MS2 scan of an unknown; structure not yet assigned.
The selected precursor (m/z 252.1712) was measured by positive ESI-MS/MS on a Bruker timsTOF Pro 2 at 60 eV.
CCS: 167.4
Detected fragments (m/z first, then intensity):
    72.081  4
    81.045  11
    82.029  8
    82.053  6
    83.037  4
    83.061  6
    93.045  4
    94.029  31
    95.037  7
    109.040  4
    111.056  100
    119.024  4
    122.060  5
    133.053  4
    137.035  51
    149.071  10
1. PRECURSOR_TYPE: [M+H]+
2. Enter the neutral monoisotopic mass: 251.1634
3. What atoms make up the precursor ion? C13H22N3O2+
4. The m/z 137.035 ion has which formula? C6H5N2O2+
5. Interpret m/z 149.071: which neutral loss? C5H13NO
6. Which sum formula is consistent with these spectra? C13H21N3O2
7. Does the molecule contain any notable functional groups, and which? amide, primary amine, pyridine
8. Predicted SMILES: CCCOc1cncc(NC(=O)C(N)C(C)C)c1
